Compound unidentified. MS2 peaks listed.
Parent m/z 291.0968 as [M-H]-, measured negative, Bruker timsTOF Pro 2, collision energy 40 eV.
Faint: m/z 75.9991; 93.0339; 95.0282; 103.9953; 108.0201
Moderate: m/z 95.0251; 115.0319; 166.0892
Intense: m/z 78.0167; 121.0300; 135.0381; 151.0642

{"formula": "C12H15F3N2O3", "groups": "phenol, methoxy, urea, benzene ring, trifluoromethyl", "smiles": "COc1ccc(CN(C)C(=O)NCC(F)(F)F)cc1O"}
